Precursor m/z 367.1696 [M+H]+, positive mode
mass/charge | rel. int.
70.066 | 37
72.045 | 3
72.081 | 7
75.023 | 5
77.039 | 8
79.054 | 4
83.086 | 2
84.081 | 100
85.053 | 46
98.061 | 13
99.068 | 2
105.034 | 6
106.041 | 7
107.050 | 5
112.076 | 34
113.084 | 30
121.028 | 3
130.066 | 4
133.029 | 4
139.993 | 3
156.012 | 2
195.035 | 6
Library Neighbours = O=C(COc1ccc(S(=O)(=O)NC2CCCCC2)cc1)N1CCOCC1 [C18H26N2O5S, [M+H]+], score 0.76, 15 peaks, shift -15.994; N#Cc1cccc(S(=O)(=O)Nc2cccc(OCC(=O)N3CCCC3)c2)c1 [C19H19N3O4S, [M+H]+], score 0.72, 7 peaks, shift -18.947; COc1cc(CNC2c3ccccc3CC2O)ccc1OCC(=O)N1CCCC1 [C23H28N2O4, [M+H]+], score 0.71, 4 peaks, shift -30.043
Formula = C18H26N2O4S
Diagnostic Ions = 77.039 = phenyl, 70.066 = pyrrolinium (proline/pyrrolidine immonium)
Groups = amide, sulfonamide, benzene ring, pyrrolidine
Smiles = O=C(COc1ccc(S(=O)(=O)NC2CCCCC2)cc1)N1CCCC1
Name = N-cyclohexyl-4-[2-oxo-2-(pyrrolidin-1-yl)ethoxy]benzene-1-sulfonamide
Instrument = Bruker timsTOF Pro 2
Collision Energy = 60 eV
Ccs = 203.3
